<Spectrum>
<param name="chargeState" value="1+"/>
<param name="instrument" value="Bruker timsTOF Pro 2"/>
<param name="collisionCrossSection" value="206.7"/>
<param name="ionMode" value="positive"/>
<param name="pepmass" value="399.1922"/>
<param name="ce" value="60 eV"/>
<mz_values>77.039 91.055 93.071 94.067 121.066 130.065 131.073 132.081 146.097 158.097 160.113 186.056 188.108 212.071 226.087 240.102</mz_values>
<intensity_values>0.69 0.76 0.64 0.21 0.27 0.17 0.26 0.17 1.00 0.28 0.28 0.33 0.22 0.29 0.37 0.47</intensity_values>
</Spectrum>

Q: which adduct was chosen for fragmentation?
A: [M+H]+
Q: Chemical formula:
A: C22H26N2O5
Q: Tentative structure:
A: CCC1(c2ccc(NC(=O)C3(C(=O)O)CC4(CCC4)C3)cc2)CCC(=O)NC1=O
